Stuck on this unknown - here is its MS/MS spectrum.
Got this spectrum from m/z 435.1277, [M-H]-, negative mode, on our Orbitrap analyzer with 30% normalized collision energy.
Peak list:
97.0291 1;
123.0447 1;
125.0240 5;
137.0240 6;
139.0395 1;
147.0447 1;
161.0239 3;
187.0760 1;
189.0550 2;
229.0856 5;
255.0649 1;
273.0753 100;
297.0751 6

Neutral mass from [M-H]-: 435.1277 + 1.0073 = 436.1350 Da.
Candidates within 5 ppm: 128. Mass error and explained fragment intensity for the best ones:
C25H24O5S +1.2 ppm, 100%
C18H16N10O4 -1.4 ppm, 100%
C21H24O10 -4.5 ppm, 100%
Candidate C21H24O10 preferred (-4.5 ppm, RDBE 10); candidates such as C25H24O5S achieve the same coverage only with more heteroatom kinds.
Subformula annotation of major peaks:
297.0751 C17H13O5-, loss of C4H10O5
273.0753 C15H13O5-, loss of an anhydrohexose (C6H10O5)
229.0856 C14H13O3-, loss of C7H10O7
137.0240 C7H5O3-, loss of C14H18O7
125.0240 C6H5O3-, loss of C15H18O7
npclassifier: Shikimates and Phenylpropanoids > Flavonoids
The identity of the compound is OCC1OC(Oc2cc(O)c3c(c2)OC(c2ccc(O)cc2)C(O)C3)C(O)C(O)C1O, formula C21H24O10.
